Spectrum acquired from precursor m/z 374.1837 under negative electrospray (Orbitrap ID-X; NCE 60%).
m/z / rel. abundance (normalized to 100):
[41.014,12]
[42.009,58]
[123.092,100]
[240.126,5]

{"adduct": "[M-H]-", "formula": "C18H25N5O4", "groups": "amide, methoxy, benzene ring", "smiles": "COc1cc(C(=O)NCc2nnnn2C2CCCCC2)cc(OC)c1OC"}
